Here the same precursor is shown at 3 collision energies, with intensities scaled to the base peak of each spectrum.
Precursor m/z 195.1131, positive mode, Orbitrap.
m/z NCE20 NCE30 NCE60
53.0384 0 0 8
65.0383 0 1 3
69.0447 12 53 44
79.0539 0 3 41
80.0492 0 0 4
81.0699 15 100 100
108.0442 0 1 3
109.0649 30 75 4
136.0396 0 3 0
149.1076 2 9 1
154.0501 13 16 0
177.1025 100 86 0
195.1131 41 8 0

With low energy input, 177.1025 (C10H13N2O+) is the prominent product ion; with high energy input, 81.0699 (C6H9+) is.
ADDUCT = [M+H]+
FORMULA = C10H14N2O2
SMILES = c1ccnn1C1CCCCC1C(=O)O
